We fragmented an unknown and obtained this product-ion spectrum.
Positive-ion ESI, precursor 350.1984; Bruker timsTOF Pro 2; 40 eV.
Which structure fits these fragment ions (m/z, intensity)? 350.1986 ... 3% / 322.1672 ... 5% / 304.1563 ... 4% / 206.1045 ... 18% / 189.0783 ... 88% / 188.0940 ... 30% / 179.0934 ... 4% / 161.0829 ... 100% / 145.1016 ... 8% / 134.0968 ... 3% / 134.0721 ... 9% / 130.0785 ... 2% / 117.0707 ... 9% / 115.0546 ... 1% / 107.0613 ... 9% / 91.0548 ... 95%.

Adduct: [M+H]+
Neutral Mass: 349.1903
Precursor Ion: C20H24N5O+
Formula: C20H23N5O
Rdbe: 12
Smiles: Cc1cc(C)n2nc(CC(=O)NCC3(c4ccccc4)CCC3)nc2n1
